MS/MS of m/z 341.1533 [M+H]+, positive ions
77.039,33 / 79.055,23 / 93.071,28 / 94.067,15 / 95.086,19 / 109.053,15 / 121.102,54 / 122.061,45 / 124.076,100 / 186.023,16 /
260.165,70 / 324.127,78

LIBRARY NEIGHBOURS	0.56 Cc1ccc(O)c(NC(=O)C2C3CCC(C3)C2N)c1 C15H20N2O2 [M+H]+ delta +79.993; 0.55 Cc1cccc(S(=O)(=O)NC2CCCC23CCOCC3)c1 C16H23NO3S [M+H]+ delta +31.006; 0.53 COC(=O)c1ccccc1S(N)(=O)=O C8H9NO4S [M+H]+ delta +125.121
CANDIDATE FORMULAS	C16H24N2O4S (+1.0 ppm), C14H29O5PS (-3.8 ppm), C17H25FN2S2 (+5.0 ppm), C8H20F4N6O4 (-6.4 ppm), C15H27Cl2FN2O (-7.1 ppm); 57 CHNOPSFCl formulas within 10 ppm
FORMULA	C16H24N2O4S
FRAGMENTS	324.127 C16H22NO4S+, 260.165 C16H22NO2+, 124.076 C7H10NO+, 122.061 C7H8NO+, 121.102 C9H13+
DIAGNOSTIC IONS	77.039 = phenyl
SMILES	COc1ccc(S(N)(=O)=O)cc1NC(=O)CCC1CCCCC1
INSTRUMENT	Bruker timsTOF Pro 2
COLLISION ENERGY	stepped 20/40/60 eV
CCS	189.1
